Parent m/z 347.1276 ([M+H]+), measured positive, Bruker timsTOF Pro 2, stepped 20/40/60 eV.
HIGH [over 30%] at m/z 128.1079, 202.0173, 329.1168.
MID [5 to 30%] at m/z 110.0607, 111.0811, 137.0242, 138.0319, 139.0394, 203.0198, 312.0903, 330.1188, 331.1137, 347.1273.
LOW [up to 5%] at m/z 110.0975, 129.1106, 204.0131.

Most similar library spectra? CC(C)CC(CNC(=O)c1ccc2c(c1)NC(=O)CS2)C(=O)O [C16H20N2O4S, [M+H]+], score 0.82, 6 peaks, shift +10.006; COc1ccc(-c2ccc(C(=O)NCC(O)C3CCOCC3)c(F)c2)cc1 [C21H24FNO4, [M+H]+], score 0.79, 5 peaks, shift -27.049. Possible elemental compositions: C14H22N2O6S (+1.3 ppm), C17H21F3O2S (-3.2 ppm), C13H12F2N10 (-3.2 ppm), C10H18N8O4S (+9.1 ppm); 89 CHNOPSFCl formulas within 10 ppm. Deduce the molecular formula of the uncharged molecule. C14H22N2O6S. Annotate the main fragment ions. 329.1168 C14H21N2O5S+; 202.0173 C7H8NO4S+; 128.1079 C7H14NO+. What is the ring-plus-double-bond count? 5. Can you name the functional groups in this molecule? amide, alcohol, sulfonamide, furan. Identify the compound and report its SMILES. Cc1oc(C)c(S(N)(=O)=O)c1C(=O)NCCC1(O)CCCOC1.
